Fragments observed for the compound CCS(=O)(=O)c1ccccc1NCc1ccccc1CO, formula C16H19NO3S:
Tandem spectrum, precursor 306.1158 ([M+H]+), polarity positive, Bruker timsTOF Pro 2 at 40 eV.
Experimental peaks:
77.039 23 C6H5+
91.055 35 C7H7+
93.070 56 C7H9+
118.066 5 C8H8N+
119.050 4 C8H7O+
121.065 12 C8H9O+
140.017 20 C6H6NOS+
150.002 4 C7H4NOS+
178.079 10 C14H10+
179.086 8 C14H11+
180.083 8
186.059 8 C8H12NO2S+
193.090 4
194.097 100 C14H12N+
223.046 4
224.054 11 C14H10NS+
Collision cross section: 166.4
